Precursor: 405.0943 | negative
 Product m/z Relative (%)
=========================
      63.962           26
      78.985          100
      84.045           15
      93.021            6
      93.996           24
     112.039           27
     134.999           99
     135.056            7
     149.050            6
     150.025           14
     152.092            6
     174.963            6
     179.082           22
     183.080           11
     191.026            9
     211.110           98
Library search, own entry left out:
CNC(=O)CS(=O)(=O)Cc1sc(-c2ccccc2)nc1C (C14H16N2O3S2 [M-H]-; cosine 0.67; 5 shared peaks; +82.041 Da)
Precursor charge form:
[M+HCOO]-
Possible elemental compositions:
C12H19F3N2O5S (-1.6 ppm), C20H21ClO2S (+2.8 ppm), C11H18F2N2O9 (-5.4 ppm), C15H18F6OS (-6.0 ppm), C13H22ClFO8 (-7.3 ppm); 125 CHNOPSFCl formulas within 10 ppm
Candidate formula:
C12H19F3N2O5S
Can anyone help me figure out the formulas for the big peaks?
150.025 C4H8NO3S-; 135.056 C7H7N2O-; 112.039 C5H6NO2-; 93.996 CH4NO2S-; 84.045 C4H6NO-; 78.985 CH3O2S-; 63.962 O2S-
In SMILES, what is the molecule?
COC1CC(C(=O)N2CCC(O)(C(F)(F)F)C2)N(S(C)(=O)=O)C1
Instrument:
Bruker timsTOF Pro 2
CE:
60 eV
CCS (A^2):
179.4
